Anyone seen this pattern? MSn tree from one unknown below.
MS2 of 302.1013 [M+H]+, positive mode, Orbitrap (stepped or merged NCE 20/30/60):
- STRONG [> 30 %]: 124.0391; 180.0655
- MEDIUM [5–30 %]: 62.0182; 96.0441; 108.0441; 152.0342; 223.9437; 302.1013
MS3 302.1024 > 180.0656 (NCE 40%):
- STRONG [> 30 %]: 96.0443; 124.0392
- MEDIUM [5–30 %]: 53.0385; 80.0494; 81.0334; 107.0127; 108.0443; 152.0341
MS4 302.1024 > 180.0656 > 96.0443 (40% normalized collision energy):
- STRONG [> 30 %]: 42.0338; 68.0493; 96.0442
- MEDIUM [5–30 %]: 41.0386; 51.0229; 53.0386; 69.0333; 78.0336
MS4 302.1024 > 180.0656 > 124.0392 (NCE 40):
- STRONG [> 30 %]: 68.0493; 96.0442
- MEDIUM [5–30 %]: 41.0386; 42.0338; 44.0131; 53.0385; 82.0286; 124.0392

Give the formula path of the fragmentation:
C16H16NO5+ -(C7H6O2)-> C9H10NO3+ -(C3H4O)-> C6H6NO2+
Formula	C16H15NO5
Smiles	CCOC(=O)c1ccc(Oc2ccc3c(c2)OCO3)c(N)c1
